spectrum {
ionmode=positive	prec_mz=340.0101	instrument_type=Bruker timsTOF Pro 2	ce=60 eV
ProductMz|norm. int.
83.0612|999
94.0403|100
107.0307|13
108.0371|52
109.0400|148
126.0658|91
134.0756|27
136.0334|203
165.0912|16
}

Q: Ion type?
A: [M+H]+
Q: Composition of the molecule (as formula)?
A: C13H11BrFN3O2
Q: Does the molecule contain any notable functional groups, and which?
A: amide; benzene ring; pyrazole; aryl fluoride; aryl bromide
Q: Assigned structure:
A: Cn1nccc1C(=O)NC1COc2cc(F)c(Br)cc21
